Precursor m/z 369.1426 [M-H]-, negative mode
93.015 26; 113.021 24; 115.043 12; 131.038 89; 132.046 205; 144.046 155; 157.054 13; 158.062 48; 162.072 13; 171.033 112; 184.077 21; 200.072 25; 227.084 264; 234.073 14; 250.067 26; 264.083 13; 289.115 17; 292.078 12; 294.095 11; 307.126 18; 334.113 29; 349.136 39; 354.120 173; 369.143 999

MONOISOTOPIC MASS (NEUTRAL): 370.1493. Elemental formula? C21H20F2N2O2. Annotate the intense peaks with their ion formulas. 354.120 C20H16F2N2O2-; 227.084 C13H11N2O2-; 171.033 C10H5NO2-; 144.046 C9H6NO-; 132.046 C8H6NO-. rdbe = 12. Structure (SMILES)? COc1cccc2[nH]cc(CC(=O)N(Cc3ccc(F)cc3F)C3CC3)c12. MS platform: Bruker timsTOF Pro 2. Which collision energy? 20/40/60 eV combined. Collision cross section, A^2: 181.0.
